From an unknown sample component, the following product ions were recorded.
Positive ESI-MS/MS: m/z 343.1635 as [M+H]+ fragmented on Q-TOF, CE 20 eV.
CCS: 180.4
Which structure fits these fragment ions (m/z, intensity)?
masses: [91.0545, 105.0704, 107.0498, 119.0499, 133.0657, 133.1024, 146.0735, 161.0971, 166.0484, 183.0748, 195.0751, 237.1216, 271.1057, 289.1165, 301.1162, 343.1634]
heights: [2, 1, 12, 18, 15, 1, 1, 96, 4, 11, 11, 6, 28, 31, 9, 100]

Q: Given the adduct [M+H]+, what is the neutral mass? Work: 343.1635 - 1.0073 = 342.1562 Da.
Mass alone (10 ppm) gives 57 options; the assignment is C17H21F3N2O2, error +2.1 ppm, RDBE 7.
Peak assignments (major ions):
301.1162 C14H16F3N2O2+, loss of C3H6
289.1165 C13H16F3N2O2+, loss of C4H6
271.1057 C13H14F3N2O+, loss of C4H8O
195.0751 C7H10F3N2O+, loss of C10H12O
183.0748 C6H10F3N2O+, loss of C11H12O
166.0484 C6H7F3NO+, loss of C11H15NO
Fragment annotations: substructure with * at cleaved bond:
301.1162 *C(*)Oc1ccccc1CNC(=O)C1CNCC1C(F)(F)F
289.1165 *Oc1ccccc1CNC(=O)C1CNCC1C(F)(F)F
271.1057 *c1ccccc1CNC(=O)C1CNCC1C(F)(F)F
195.0751 *CNC(=O)C1CNCC1C(F)(F)F
Structure: O=C(NCc1ccccc1OC1CCC1)C1CNCC1C(F)(F)F (C17H21F3N2O2).
